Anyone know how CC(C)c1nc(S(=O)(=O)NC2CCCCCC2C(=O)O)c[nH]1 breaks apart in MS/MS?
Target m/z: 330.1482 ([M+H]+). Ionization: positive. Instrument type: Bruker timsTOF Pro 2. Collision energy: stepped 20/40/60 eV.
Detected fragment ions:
{"peaks": [[67.0544, 135], [70.0652, 92], [82.0651, 26], [93.0704, 71], [95.0860, 656], [109.0765, 60], [123.0811, 999], [129.0484, 33], [173.0385, 384], [175.0346, 25], [190.0650, 174], [191.0494, 23], [216.0442, 150], [312.1382, 341], [330.1489, 411]]}
CCS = 176.1
